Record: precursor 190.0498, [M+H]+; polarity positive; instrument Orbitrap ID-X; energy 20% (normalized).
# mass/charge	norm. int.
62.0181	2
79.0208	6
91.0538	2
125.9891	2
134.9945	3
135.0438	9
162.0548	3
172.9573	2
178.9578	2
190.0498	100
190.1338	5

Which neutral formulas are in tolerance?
C10H7NO3 (-0.4 ppm), C8H9F2NS (+0.8 ppm), C5H8ClN5O (+4.2 ppm)
Molecular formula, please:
C10H7NO3
